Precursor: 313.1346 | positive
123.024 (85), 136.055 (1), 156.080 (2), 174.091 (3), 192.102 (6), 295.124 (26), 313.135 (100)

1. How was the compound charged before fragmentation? [M+H]+
2. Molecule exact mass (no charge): 312.1274
3. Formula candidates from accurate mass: C11H25N2O4PS (+0.2 ppm), C18H17FN2O2 (-0.3 ppm), C14H26Cl2O3 (+4.6 ppm); 21 CHNOPSFCl formulas within 5 ppm
4. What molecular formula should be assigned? C18H17FN2O2
5. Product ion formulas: 295.124 C18H16FN2O+; 123.024 C7H4FO+
6. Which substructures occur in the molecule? amide; lactam; benzene ring; aryl fluoride
7. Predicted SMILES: O=C(NCC1CC(=O)N(c2ccccc2)C1)c1ccccc1F
8. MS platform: Orbitrap ID-X
9. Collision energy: NCE 20%
